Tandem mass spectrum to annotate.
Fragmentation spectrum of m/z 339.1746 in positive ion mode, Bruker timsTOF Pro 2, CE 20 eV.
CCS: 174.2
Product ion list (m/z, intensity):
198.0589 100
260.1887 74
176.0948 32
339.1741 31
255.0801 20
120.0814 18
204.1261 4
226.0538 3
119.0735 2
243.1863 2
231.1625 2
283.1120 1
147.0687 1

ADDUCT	[M+H]+
FORMULA	C17H26N2O3S
SMILES	Cc1ccccc1N(CC(=O)N1CC(C)(C)C1(C)C)S(C)(=O)=O
NAME	N-(2-methylphenyl)-N-[2-oxo-2-(2,2,3,3-tetramethylazetidin-1-yl)ethyl]methanesulfonamide
